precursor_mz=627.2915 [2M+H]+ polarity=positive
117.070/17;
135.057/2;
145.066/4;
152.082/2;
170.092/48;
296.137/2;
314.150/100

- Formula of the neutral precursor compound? C17H19N3O3
- State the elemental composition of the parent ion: C34H39N6O6+
- Label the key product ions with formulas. 314.150 C17H20N3O3+; 170.092 C7H12N3O2+; 117.070 C9H9+
- Does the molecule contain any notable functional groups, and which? amide, benzene ring, pyrazole
- Give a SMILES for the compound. O=C(NC1COCC1Oc1cn[nH]c1)C1Cc2ccccc2C1
- Instrument: Bruker timsTOF Pro 2
- CE: 40 eV
- CCS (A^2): 237.6
